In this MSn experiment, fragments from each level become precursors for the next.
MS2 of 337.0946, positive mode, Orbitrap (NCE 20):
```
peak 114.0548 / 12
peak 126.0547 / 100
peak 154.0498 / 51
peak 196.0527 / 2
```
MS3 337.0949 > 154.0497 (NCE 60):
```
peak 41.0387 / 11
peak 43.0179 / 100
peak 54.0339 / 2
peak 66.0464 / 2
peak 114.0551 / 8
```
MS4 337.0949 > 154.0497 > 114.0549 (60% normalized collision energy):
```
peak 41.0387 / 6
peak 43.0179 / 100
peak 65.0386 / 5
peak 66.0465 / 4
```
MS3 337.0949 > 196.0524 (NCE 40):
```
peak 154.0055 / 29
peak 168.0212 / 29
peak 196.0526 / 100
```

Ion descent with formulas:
C16H18ClN2O4+ -(C9H10ClNO)-> C7H8NO3+ -(C2O)-> C5H8NO2+
C16H18ClN2O4+ -(C6H7NO3)-> C10H11ClNO+
ADDUCT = [M+H]+
FORMULA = C16H17ClN2O4
SMILES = Cc1cc(COCC(=O)N2CC(C)Oc3ccc(Cl)cc32)no1
